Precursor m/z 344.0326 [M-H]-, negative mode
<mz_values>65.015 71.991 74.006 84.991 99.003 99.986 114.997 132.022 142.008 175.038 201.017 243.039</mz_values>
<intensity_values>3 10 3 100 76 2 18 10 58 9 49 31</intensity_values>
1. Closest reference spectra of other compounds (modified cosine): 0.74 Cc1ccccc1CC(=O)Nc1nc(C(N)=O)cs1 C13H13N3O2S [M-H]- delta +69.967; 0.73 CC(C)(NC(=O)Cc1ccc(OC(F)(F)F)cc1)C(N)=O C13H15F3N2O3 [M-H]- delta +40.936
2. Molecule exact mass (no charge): 345.0395
3. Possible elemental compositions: C13H10F3N3O3S (+1.1 ppm), C16H12FN3OS2 (-2.0 ppm), C23H7NO3 (-7.9 ppm), C8H17ClN5O4PS (-8.3 ppm), C10H14F3N3O3S2 (-8.7 ppm); 111 CHNOPSFCl formulas within 10 ppm
4. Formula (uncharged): C13H10F3N3O3S
5. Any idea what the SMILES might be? NC(=O)c1csc(NC(=O)Cc2ccc(OC(F)(F)F)cc2)n1
6. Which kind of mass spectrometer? Bruker timsTOF Pro 2
7. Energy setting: 40 eV
8. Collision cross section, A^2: 176.6
